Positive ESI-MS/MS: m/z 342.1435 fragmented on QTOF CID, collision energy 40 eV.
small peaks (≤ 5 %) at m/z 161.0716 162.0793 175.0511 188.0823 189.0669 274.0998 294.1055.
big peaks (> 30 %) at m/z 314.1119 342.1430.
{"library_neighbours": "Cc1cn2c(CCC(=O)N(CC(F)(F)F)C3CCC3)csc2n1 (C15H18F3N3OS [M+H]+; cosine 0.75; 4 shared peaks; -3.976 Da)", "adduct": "[M+H]+", "neutral_mass": "341.1351", "formula": "C16H18F3N3O2", "fragments": "314.1119 C14H15F3N3O2+; 189.0669 C10H9N2O2+; 175.0511 C9H7N2O2+; 162.0793 C9H10N2O+", "smiles": "C1(CNC(=O)c2ccc3oc(N(C)C)nc3c2)(C(F)(F)F)CCC1"}
